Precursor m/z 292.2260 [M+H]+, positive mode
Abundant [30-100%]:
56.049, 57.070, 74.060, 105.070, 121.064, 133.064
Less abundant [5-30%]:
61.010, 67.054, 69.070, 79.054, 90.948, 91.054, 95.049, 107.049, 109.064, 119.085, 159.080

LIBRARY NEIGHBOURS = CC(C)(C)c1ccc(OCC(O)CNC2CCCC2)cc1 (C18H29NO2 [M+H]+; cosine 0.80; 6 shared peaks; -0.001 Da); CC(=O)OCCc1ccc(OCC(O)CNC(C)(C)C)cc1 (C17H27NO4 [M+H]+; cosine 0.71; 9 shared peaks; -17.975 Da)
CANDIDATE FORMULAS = C13H30ClN5 (-0.9 ppm), C11H26FN7O (+1.5 ppm), C18H29NO2 (-3.8 ppm), C16H28F3N (+4.6 ppm)
FORMULA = C18H29NO2
DIAGNOSTIC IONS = 91.054 = benzyl/tropylium; 57.070 = butyl cation
CLASS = Benzenoids / Phenol ethers
NAME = penbutolol
SMILES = CC(C)(C)NCC(O)COc1ccccc1C1CCCC1
INSTRUMENT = Orbitrap ID-X
COLLISION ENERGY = NCE 60
